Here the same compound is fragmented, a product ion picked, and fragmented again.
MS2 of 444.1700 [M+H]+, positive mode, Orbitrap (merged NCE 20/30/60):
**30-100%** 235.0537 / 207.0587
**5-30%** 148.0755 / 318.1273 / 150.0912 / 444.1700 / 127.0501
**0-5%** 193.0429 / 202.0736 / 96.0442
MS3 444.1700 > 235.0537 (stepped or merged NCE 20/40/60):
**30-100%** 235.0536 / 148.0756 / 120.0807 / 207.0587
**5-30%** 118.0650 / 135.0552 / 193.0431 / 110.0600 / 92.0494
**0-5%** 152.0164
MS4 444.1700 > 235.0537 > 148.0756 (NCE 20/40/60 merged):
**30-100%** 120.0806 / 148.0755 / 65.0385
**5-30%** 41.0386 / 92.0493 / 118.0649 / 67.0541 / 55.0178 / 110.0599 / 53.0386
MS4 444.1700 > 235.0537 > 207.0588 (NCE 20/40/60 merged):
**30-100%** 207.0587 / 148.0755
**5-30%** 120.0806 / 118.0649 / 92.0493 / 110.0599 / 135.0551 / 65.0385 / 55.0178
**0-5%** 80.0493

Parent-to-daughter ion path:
C21H26N5O4S+ -(C10H15N3O2)-> C11H11N2O2S+ -(C2HNOS)-> C9H10NO+
C21H26N5O4S+ -(C10H15N3O2)-> C11H11N2O2S+ -(CO)-> C10H11N2OS+
formula	C21H25N5O4S
smiles	COc1cnc(OC2CCN(C(=O)CC3CSc4nc5c(c(=O)n43)CCC5)CC2)nc1
